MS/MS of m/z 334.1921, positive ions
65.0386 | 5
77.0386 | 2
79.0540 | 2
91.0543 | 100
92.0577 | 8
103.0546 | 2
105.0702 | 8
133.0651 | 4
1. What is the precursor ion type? [M+H]+
2. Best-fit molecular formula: C21H23N3O
3. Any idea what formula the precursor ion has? C21H24N3O+
4. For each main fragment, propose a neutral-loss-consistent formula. 133.0651 C9H9O+, 105.0702 C8H9+, 91.0543 C7H7+
5. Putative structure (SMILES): Cc1ccc(C(=O)N(C)Cc2cnn(Cc3ccccc3)c2)cc1C
6. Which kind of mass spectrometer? Bruker timsTOF Pro 2
7. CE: 60 eV
8. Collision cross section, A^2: 192.5
